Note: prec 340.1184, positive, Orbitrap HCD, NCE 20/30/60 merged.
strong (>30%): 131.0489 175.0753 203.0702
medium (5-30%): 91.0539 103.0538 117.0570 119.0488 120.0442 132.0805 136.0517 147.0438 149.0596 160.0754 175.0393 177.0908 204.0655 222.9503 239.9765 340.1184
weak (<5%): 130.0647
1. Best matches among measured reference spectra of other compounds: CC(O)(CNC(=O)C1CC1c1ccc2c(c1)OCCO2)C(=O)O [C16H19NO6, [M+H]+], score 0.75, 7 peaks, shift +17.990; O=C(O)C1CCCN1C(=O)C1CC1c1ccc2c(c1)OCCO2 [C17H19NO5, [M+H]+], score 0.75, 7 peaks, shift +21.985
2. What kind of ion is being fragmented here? [M+H]+
3. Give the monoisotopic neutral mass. 339.1107
4. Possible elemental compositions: C9H21ClF3N5OS (+1.1 ppm), C15H13F4N5 (+1.2 ppm), C19H17NO5 (+1.3 ppm), C13H23Cl2N3O3 (-1.5 ppm), C17H19F2NO2S (+2.0 ppm); 31 CHNOPSFCl formulas within 5 ppm
5. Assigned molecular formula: C19H17NO5
6. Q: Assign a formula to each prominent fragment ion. 203.0702 C12H11O3+, 175.0753 C11H11O2+, 131.0489 C9H7O+
7. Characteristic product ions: 91.0539 = benzyl/tropylium
8. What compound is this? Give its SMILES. O=C(O)c1ccc(NC(=O)C2CC2c2ccc3c(c2)OCCO3)cc1
